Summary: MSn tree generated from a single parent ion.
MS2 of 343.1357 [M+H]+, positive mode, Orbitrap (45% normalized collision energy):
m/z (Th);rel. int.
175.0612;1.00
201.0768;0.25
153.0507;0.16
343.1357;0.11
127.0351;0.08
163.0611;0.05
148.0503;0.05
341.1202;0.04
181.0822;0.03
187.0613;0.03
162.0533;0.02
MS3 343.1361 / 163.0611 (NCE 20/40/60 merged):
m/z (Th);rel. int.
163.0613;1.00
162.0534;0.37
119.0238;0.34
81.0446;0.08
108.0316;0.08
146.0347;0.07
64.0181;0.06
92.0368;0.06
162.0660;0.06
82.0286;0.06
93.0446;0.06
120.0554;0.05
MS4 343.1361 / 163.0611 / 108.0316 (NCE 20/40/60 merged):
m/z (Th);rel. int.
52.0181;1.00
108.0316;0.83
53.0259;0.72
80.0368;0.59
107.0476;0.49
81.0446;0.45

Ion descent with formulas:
C18H17F2N4O+, minus C11H10F2 gives C7H7N4O+
{"formula": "C18H16F2N4O", "smiles": "Fc1cc(C2CCN(c3nccc4c(=O)[nH]cnc34)CC2)ccc1F"}
